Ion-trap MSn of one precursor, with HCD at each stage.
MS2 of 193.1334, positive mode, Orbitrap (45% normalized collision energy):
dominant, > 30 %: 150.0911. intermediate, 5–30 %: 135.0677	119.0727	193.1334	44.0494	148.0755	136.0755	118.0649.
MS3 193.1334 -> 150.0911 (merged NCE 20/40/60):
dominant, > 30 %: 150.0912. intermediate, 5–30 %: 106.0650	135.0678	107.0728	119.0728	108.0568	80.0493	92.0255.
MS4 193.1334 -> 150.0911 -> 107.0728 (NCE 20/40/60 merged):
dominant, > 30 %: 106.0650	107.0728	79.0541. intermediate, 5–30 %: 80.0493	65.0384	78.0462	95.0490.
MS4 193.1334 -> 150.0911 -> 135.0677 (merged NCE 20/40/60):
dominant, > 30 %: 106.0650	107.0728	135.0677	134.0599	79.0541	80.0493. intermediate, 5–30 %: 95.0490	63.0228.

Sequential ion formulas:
C11H17N2O+ -(C2H5N)-> C9H12NO+ -(C2H3O)-> C7H9N+
C11H17N2O+ -(C2H5N)-> C9H12NO+ -(CH3)-> C8H9NO+
ADDUCT: [M+H]+
FORMULA: C11H16N2O
SMILES: COc1cccc(N2CCNCC2)c1
NAME: 1-(3-Methoxyphenyl)piperazine
